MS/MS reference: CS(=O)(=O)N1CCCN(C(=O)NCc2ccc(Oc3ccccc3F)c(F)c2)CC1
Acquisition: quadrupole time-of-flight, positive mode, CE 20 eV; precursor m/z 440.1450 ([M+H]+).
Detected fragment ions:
179.0853	64
205.0646	3
219.0618	100	C13H9F2O+
234.0910	2
397.1402	2
440.1454	12	C20H24F2N3O4S+
Collision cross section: 198.6
